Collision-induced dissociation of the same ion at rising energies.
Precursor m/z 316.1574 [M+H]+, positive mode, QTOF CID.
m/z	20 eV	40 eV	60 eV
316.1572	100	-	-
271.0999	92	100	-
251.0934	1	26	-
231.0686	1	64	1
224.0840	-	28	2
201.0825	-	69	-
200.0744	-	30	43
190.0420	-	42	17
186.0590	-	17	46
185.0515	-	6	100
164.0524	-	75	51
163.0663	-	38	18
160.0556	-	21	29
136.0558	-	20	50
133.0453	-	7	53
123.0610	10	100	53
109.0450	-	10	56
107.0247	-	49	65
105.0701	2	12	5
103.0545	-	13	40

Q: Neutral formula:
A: C16H18FN5O
Q: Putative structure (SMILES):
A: Cc1noc2ncnc(NCc3ccc(F)c(CN(C)C)c3)c12
